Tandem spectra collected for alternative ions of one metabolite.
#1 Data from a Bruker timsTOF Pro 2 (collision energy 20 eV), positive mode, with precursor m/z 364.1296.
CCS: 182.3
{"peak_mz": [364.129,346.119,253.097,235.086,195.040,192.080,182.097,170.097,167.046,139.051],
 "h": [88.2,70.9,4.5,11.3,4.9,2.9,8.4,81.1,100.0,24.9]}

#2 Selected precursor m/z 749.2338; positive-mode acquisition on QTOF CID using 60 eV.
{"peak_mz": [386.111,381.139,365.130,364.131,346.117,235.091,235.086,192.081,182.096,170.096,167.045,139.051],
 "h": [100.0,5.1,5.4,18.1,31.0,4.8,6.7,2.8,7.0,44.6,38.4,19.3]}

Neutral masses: 363.1223 from 364.1296 as [M+H]+, 363.1223 from 749.2338 as [2M+Na]+.
Q: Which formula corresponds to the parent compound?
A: C20H17N3O4
Q: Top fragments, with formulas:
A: from the [2M+Na]+ precursor, 386.111 C20H17N3NaO4+, 346.117 C18H17N3NaO3+, 170.096 C12H12N+, 167.045 C7H7N2O3+, 139.051 C6H7N2O2+
Q: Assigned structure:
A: O=C(CN1C(=O)C(=O)N(C2CC2)C1=O)Nc1ccccc1-c1ccccc1
